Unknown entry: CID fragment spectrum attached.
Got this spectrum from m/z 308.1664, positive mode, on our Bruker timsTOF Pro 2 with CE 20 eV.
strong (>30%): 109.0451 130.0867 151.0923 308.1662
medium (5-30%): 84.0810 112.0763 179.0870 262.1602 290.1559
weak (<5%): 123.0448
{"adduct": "[M+H]+", "neutral_mass": "307.1584", "precursor_ion": "C17H23FNO3+", "fragments": "151.0923 C10H12F+, 130.0867 C6H12NO2+, 109.0451 C7H6F+", "formula": "C17H22FNO3", "rdbe": "7", "name": "1-[4-(2-fluorophenyl)-2-methylbutanoyl]piperidine-3-carboxylic acid", "smiles": "CC(CCc1ccccc1F)C(=O)N1CCCC(C(=O)O)C1"}
